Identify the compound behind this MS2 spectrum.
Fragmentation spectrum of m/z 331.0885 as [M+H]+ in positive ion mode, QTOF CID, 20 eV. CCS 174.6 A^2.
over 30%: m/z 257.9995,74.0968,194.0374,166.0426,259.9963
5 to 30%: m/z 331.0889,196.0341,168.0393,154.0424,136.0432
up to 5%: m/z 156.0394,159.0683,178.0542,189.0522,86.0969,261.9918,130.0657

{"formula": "C14H19ClN2O3S", "smiles": "N1(C(=O)CS(=O)(=O)N(CC)CC)CCc2ccc(Cl)cc21"}
